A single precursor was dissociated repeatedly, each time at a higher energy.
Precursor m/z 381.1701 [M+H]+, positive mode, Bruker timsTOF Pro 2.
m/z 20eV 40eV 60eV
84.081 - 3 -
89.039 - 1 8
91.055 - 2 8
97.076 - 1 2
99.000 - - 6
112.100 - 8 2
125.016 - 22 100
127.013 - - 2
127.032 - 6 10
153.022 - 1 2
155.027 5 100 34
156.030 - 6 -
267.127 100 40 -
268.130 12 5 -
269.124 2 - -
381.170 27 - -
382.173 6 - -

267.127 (C14H20ClN2O+) is most intense at low collision energy but is overtaken by 125.016 (C7H6Cl+) at high collision energy.
- Label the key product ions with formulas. 267.127 C14H20ClN2O+; 155.027 C8H8ClO+; 125.016 C7H6Cl+
- State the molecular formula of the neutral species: C18H25ClN4O3
- What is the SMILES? COCc1noc(C(C)N2CCN(Cc3cc(Cl)ccc3OC)CC2)n1
